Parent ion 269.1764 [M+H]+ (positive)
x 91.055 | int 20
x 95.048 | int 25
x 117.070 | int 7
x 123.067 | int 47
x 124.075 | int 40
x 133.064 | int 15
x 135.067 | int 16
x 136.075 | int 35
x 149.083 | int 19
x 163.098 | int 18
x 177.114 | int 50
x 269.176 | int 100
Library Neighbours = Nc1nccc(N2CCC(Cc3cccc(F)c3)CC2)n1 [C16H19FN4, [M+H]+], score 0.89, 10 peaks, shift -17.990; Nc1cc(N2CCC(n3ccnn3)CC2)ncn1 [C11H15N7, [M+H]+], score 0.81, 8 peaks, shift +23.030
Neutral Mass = 268.1688
Formula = C16H20N4
Fragments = 177.114 C9H13N4+, 136.075 C6H8N4+, 124.075 C5H8N4+, 123.067 C5H7N4+, 95.048 C4H5N3+
Neutral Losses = C7H8 (toluene) to 177.114
Diagnostic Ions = 91.055 = benzyl/tropylium
Smiles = Nc1nccc(N2CCC(Cc3ccccc3)CC2)n1
Name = 4-(4-benzylpiperidin-1-yl)pyrimidin-2-amine
Instrument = Bruker timsTOF Pro 2
Collision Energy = 40 eV
Ccs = 172.0
